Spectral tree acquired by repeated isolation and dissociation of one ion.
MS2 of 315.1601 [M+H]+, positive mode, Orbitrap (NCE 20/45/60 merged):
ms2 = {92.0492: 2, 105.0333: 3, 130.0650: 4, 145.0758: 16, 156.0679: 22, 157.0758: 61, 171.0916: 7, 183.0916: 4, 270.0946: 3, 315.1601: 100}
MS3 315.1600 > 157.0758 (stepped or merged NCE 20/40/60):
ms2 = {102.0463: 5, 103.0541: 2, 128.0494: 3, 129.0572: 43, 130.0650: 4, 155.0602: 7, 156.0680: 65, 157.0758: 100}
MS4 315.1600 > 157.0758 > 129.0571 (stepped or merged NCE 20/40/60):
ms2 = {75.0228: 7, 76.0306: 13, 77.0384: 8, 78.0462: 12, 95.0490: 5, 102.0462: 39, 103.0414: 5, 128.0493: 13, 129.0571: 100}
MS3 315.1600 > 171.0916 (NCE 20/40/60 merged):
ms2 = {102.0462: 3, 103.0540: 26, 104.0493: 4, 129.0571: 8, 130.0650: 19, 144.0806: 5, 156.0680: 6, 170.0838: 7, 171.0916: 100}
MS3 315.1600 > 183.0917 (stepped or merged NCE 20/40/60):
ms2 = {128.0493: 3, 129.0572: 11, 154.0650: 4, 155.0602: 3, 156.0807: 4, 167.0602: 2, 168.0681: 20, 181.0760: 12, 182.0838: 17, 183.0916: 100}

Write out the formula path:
C20H19N4+ -(C10H10N2)-> C10H9N2+ -(CH2N)-> C9H7N+
C20H19N4+ -(C9H8N2)-> C11H11N2+
C20H19N4+ -(C8H8N2)-> C12H11N2+
FORMULA: C20H18N4
SMILES: Cc1nc2ccccc2n1C1CN(c2ccnc3ccccc23)C1
